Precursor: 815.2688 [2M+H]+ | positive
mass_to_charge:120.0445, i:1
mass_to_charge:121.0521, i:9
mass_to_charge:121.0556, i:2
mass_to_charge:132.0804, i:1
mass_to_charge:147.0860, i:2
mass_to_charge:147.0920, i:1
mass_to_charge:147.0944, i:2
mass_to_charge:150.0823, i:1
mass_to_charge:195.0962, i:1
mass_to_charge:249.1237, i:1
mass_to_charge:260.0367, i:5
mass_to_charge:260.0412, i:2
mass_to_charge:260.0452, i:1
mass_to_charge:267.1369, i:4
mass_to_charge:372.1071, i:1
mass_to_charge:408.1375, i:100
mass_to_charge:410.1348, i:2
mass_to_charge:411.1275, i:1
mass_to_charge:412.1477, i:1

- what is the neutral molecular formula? C22H21N3O3S
- Substructures: amide; aniline nitrogen; sulfonamide; benzene ring; pyridine; pyrrolidine
- Annotated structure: O=C(c1cccc(NS(=O)(=O)c2ccccc2)c1)N1CCCC1c1cccnc1
- Instrument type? Bruker timsTOF Pro 2
- CE: 60 eV
- CCS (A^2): 270.3
